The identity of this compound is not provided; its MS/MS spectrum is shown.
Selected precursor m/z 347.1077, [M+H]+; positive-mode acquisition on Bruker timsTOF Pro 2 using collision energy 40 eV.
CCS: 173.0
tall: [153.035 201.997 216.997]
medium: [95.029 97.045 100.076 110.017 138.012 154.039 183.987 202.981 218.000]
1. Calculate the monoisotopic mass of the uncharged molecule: 346.0999
2. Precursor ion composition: C14H20FN2O5S+
3. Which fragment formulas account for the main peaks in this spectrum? 216.997 C8H6FO4S+, 202.981 C7H4FO4S+, 201.997 C7H5FNO3S+, 153.035 C8H6FO2+, 138.012 C7H3FO2+, 100.076 C5H10NO+, 97.045 C6H6F+, 95.029 C6H4F+
4. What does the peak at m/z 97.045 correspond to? C6H6F+
5. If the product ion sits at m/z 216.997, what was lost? C6H14N2O
6. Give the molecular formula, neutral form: C14H19FN2O5S
7. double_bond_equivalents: 6
8. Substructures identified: ester; amide; methoxy; sulfonamide; benzene ring; aryl fluoride
9. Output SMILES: COC(=O)c1ccc(F)cc1S(=O)(=O)N(C)CC(=O)NC(C)C
